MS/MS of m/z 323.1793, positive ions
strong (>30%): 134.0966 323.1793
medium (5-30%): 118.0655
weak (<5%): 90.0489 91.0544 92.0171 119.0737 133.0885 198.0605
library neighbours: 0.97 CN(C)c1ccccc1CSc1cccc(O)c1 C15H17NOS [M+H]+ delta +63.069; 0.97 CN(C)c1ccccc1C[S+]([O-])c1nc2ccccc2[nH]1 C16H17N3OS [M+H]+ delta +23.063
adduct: [M+H-H2O]+
candidate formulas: C17H28N2O3S (+1.5 ppm), C12H23F3N6O2 (-2.6 ppm), C22H25FO2 (-3.7 ppm), C10H25FN8O2S (+6.1 ppm), C15H27F3N2OS (+8.7 ppm); 40 CHNOPSFCl formulas within 10 ppm
formula: C17H28N2O3S
diagnostic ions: 91.0544 = benzyl/tropylium
smiles: CC(NCc1ccc(S(=O)(=O)N(C)C)cc1)C1(O)CCCCC1
instrument: Bruker timsTOF Pro 2
collision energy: stepped 20/40/60 eV
ccs: 186.2
